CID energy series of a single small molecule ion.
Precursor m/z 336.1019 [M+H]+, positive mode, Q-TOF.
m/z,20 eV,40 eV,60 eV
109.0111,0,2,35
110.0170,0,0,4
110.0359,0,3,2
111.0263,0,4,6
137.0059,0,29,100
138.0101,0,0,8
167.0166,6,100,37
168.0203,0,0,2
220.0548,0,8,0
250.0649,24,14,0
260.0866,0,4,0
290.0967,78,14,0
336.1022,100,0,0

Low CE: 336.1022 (C15H18N3O4S+) most intense. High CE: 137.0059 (C7H5OS+) most intense.
Which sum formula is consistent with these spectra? C15H17N3O4S. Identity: 2-methyl-2-(4-{4H,6H,7H-thieno[3,2-c]pyran-2-amido}-1H-pyrazol-1-yl)propanoic acid. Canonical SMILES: CC(C)(C(=O)O)n1cc(NC(=O)c2cc3c(s2)CCOC3)cn1.
